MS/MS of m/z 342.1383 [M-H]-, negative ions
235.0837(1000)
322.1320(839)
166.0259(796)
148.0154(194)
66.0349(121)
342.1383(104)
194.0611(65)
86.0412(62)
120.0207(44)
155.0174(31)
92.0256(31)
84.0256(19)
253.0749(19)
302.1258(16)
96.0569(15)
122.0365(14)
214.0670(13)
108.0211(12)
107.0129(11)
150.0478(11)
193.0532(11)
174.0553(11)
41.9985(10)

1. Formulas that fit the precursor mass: C14H19F2N5O3 (-0.1 ppm), C18H22N3O2P (+1.8 ppm), C17H18FN5O2 (+3.3 ppm); 24 CHNOPSFCl formulas within 5 ppm
2. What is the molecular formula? C14H19F2N5O3
3. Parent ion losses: FH (hydrogen fluoride) to 322.1320
4. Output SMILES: O=C(Cn1cc(NC(=O)N2CCC(F)(F)C2)cn1)N1CCOCC1
5. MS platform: Orbitrap ID-X
6. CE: NCE 30
